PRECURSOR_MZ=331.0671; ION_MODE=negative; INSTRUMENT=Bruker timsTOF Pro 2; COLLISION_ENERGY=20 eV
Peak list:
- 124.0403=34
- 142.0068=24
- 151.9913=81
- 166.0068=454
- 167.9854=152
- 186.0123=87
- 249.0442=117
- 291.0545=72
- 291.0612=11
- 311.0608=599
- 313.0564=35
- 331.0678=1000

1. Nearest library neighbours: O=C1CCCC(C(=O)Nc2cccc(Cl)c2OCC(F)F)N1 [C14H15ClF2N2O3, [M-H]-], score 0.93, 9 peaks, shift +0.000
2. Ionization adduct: [M-H]-
3. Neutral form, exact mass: 332.0739
4. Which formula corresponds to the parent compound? C14H15ClF2N2O3
5. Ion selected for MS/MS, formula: C14H14ClF2N2O3-
6. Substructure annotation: amide; lactam; benzene ring; aryl chloride
7. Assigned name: (2R)-N-[4-chloro-2-(2,2-difluoroethoxy)phenyl]-6-oxopiperidine-2-carboxamide
8. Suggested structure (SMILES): c1(OCC(F)F)cc(Cl)ccc1NC(=O)C1CCCC(=O)N1
